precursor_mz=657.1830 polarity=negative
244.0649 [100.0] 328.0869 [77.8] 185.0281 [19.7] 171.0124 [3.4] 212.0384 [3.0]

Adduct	[2M-H]-
Formula	C14H19NO6S
Fragments	328.0869 C14H18NO6S-; 244.0649 C10H14NO4S-; 185.0281 C8H9O3S-; 171.0124 C7H7O3S-
Groups	carboxylic acid; methoxy; sulfonamide; benzene ring; morpholine
Smiles	COc1ccc(C)cc1S(=O)(=O)N1CCOC(CC(=O)O)C1
Instrument	Bruker timsTOF Pro 2
Collision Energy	40 eV
Ccs	238.4
